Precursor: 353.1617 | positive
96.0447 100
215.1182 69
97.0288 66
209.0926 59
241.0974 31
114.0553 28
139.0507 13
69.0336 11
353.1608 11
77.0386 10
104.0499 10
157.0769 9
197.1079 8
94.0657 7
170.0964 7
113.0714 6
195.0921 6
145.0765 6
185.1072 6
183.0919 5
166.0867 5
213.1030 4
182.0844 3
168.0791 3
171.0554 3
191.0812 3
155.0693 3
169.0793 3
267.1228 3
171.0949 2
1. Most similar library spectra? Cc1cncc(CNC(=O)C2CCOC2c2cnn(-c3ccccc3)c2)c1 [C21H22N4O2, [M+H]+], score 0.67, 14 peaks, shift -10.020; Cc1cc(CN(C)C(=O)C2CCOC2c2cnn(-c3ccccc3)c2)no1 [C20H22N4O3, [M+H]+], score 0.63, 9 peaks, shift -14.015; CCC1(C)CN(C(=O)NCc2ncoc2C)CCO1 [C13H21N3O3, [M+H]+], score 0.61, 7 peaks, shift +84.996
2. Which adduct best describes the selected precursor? [M+H]+
3. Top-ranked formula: C19H20N4O3
4. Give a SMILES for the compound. Cc1ocnc1CNC(=O)C1CCOC1c1cnn(-c2ccccc2)c1
5. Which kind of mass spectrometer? Bruker timsTOF Pro 2
6. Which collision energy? stepped 20/40/60 eV
7. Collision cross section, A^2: 175.4
